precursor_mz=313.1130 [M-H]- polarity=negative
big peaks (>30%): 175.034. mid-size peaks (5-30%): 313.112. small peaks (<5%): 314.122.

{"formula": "C16H18N4OS", "rdbe": "10", "smiles": "O=C(NCCN1CC=CC1)Nc1ncc(-c2ccccc2)s1", "name": "3-[2-(2,5-dihydro-1H-pyrrol-1-yl)ethyl]-1-(5-phenyl-1,3-thiazol-2-yl)urea", "instrument": "Bruker timsTOF Pro 2", "collision_energy": "20/40/60 eV combined", "ccs": "182.7"}
